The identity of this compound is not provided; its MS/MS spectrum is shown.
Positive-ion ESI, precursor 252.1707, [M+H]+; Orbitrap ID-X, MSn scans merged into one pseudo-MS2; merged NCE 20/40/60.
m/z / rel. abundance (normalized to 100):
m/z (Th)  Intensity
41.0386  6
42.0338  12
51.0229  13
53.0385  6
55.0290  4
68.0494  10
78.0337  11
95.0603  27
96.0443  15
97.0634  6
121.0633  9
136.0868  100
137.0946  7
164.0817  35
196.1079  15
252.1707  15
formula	C13H21N3O2
smiles	COC(=O)C1CCc2nnc(CC(C)(C)C)n2C1
